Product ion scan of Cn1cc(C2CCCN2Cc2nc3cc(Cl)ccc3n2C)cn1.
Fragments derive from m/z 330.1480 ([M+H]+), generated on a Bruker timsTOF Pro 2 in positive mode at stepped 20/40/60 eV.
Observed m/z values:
94.065 9 C6H8N+
95.061 96 C5H7N2+
99.000 6
108.081 6 C7H10N+
117.058 5 C8H7N+
126.011 10
131.061 5 C8H7N2+
132.068 6 C8H8N2+
133.076 7 C8H9N2+
135.092 64 C8H11N2+
137.003 5
144.068 9 C9H8N2+
164.119 98 C9H14N3+
167.038 52 C8H8ClN2+
179.038 100 C9H8ClN2+
248.096 41 C13H15ClN3+
330.149 45 C17H21ClN5+
